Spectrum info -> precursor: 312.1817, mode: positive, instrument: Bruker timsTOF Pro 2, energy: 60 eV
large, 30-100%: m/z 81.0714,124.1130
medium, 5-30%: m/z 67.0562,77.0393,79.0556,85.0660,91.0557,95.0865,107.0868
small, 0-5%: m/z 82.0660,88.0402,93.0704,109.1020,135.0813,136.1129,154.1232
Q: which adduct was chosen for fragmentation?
[M+H]+
How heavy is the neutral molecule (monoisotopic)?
311.1733
What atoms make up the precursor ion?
C16H26NO5+
What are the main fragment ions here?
124.1130 C8H14N+, 85.0660 C5H9O+, 81.0714 C6H9+
Going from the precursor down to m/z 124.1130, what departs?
C8H12O5
Elemental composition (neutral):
C16H25NO5
Structure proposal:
O=C(O)C1CC2CCCCC2N1C(=O)COCC1CCCO1
